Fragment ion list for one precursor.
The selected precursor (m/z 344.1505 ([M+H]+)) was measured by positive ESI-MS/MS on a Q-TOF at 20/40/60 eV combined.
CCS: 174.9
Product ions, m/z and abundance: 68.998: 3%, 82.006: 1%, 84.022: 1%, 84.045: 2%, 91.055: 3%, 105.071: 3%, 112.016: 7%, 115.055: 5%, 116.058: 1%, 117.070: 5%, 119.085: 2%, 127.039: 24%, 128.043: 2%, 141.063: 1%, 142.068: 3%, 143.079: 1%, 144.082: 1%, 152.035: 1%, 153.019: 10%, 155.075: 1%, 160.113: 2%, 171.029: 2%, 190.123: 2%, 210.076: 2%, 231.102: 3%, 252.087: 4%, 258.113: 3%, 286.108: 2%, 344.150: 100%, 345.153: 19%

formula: C19H21NO5
smiles: COc1coc(C(=O)N2CC(c3ccccc3C)OCC2C)cc1=O
name: 5-methoxy-2-[5-methyl-2-(2-methylphenyl)morpholine-4-carbonyl]-4H-pyran-4-one
